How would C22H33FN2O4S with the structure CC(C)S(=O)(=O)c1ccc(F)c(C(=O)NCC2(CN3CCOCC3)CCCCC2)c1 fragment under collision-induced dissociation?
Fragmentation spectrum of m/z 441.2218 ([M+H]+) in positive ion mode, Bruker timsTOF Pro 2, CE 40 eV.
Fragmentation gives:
strong (>30%): 109.1014 [C8H13+] 204.0130 [C7H7FNO3S+] 229.0333 [C10H10FO3S+] 354.1541 [C18H25FNO3S+] 441.2226 [C22H34FN2O4S+]
medium (5-30%): 67.0546 [C5H7+] 88.0760 [C4H10NO+] 100.0758 [C5H10NO+] 186.0020 [C7H5FNO2S+] 186.9864 [C7H4FO3S+] 196.1698 [C12H22NO+] 231.0310 246.0596 [C10H13FNO3S+] 258.0595 [C11H13FNO3S+] 312.1070 [C15H19FNO3S+] 356.1536 399.1749 [C19H28FN2O4S+]
Ion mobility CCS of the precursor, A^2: 207.6
